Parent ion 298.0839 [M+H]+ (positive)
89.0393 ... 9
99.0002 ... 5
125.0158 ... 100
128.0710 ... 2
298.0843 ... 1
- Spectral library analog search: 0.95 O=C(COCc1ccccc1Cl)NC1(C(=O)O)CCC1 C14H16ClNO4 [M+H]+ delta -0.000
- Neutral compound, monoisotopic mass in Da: 297.0768
- Identify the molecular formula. C14H16ClNO4
- Peak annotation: 125.0158 C7H6Cl+; 89.0393 C7H5+
- Molecular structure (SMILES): O=C(O)C1CCCN1C(=O)COCc1ccccc1Cl
- MS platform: Bruker timsTOF Pro 2
- CE: 20/40/60 eV combined
- Collision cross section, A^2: 163.4
